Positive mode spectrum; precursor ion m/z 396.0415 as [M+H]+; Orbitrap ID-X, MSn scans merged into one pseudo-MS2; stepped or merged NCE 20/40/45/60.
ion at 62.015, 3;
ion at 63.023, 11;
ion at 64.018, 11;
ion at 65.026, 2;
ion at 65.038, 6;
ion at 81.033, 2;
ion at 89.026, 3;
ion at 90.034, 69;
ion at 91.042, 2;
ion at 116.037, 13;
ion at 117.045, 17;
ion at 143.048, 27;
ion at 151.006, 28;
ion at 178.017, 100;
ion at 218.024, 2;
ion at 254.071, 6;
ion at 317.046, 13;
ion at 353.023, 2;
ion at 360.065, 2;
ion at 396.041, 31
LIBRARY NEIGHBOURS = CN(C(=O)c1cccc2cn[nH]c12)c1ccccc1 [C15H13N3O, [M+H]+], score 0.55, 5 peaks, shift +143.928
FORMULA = C19H11Cl2N5O
SMILES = COc1ccc2nc(Cl)c(-c3nnc4c(Cl)nc5ccccc5n34)cc2c1
NAME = STING Agonist 1a
